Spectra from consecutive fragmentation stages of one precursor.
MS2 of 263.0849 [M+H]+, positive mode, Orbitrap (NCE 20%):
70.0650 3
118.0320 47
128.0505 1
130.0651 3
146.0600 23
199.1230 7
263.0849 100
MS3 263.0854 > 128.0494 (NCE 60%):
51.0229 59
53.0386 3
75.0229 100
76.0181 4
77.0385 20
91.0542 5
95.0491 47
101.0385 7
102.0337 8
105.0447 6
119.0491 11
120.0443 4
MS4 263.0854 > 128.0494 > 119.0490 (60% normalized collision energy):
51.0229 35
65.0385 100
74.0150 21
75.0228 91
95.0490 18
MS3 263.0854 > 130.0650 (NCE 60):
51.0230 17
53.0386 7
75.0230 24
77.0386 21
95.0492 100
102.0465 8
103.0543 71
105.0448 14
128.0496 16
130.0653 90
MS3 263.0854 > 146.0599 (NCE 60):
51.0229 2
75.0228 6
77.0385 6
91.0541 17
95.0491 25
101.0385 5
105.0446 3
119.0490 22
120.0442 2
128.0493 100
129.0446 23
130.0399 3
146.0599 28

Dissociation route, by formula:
C13H15N2O2S+ -(C4H9NO2S)-> C9H6N+
C13H15N2O2S+ -(C4H7NO2S)-> C9H8N+
Formula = C13H14N2O2S
Smiles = n1c(S(=O)(=O)N2CCCC2)ccc2ccccc12
